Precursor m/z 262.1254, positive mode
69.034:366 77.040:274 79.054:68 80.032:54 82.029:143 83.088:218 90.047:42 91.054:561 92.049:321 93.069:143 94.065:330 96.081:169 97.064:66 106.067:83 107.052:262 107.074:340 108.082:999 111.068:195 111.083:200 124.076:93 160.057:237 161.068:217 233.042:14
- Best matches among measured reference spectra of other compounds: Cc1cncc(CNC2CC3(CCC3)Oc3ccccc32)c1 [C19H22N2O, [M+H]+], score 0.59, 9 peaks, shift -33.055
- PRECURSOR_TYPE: [M+H]+
- Suggest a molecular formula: C12H17F2NO3
- Identify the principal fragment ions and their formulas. 160.057 C7H8F2NO+, 111.068 C6H9NO+, 96.081 C6H10N+, 94.065 C6H8N+, 92.049 C6H6N+, 91.054 C7H7+, 77.040 C3H6FO+, 69.034 C4H5O+
- Number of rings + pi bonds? 4
- Structure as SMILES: C=C(C)C1OCCC1C(=O)N1CC(OC(F)F)C1
- What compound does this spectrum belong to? rac-3-(difluoromethoxy)-1-[(2R,3S)-2-(prop-1-en-2-yl)oxolane-3-carbonyl]azetidine
- Which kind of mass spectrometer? Bruker timsTOF Pro 2
- Which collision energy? 60 eV
- CCS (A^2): 155.4
